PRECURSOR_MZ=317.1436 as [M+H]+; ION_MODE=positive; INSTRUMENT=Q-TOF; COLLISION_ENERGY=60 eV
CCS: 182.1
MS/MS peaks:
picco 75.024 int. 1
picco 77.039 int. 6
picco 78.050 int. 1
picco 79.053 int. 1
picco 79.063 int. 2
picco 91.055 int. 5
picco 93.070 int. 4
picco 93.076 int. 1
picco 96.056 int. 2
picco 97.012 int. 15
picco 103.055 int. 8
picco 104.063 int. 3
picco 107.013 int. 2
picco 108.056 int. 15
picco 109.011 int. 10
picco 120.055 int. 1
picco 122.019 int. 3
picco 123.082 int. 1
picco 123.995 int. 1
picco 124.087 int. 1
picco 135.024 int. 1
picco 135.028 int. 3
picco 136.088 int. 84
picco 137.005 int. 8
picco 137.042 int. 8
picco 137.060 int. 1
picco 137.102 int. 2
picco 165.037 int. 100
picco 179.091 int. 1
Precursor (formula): C16H21N4OS+. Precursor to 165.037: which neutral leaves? C7H12N4. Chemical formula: C16H20N4OS. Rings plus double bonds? 9. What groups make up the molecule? amide; thiophene. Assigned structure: O=C(NCCc1nnc2n1CCC2)c1cc2c(s1)CCCC2.
